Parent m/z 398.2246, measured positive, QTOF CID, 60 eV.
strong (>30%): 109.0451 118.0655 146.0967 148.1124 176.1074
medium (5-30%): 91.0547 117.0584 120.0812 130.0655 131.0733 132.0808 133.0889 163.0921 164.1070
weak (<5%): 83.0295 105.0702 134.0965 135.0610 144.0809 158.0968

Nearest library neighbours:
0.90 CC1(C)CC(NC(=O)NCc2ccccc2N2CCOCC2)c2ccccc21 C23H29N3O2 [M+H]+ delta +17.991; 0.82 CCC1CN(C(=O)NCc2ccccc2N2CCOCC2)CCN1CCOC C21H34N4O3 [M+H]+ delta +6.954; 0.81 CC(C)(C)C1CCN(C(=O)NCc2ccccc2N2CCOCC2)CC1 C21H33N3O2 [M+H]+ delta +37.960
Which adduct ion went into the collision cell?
[M+H]+
Write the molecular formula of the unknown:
C23H28FN3O2
Determine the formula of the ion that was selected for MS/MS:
C23H29FN3O2+
Loss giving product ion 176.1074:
C12H15FN2O
Substructure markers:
109.0451 = fluorobenzyl; 91.0547 = benzyl/tropylium
Molecule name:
3-[1-(4-fluorophenyl)cyclopentyl]-1-{[2-(morpholin-4-yl)phenyl]methyl}urea
What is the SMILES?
O=C(NCc1ccccc1N1CCOCC1)NC1(c2ccc(F)cc2)CCCC1
